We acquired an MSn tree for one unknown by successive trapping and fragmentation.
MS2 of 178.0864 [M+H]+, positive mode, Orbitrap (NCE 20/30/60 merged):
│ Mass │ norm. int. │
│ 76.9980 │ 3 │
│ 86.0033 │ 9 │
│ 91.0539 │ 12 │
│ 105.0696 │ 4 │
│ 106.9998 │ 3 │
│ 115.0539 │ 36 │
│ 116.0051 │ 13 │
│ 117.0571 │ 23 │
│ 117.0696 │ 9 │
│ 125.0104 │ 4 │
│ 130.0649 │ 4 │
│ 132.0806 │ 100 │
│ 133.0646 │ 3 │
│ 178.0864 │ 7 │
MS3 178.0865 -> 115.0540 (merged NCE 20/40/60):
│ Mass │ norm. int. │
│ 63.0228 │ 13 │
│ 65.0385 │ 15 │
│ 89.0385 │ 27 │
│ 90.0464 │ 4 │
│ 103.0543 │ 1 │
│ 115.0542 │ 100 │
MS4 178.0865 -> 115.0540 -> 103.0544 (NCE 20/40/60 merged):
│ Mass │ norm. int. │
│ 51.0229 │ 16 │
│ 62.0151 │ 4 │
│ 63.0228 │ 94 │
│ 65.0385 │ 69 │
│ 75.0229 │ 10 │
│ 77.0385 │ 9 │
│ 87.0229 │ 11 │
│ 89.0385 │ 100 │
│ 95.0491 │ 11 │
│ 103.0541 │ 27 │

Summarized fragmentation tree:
C10H12NO2+ -(CH5NO2)-> C9H7+ -(C)-> C8H7+
Formula: C10H11NO2
Smiles: NC1(C(=O)O)Cc2ccccc2C1
